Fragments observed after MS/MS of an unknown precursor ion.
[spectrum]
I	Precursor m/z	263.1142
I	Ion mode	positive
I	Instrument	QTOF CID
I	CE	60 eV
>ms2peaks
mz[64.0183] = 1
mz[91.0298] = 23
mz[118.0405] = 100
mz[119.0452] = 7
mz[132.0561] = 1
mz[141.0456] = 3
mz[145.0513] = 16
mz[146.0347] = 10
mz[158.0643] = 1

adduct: [M+H]+
formula: C12H14N4O3
smiles: CCC(NC(=O)c1ccnc2[nH]cnc12)C(=O)OC
